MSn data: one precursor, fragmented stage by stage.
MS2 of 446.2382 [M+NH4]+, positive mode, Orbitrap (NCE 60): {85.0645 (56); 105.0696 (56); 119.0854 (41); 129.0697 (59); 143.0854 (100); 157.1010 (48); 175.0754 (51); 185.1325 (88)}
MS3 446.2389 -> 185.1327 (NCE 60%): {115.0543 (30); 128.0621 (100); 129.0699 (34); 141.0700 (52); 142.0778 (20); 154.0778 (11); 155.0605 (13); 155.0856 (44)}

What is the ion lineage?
C21H36NO9+ -(C7H19NO9)-> C14H17+
Formula	C21H32O9
Class	Lipids and lipid-like molecules > Prenol lipids > Terpene lactones
Smiles	C=C1C(=O)OC2CC(C)=C(C(C)CCCOC3OC(CO)C(O)C(O)C3O)C(O)C12
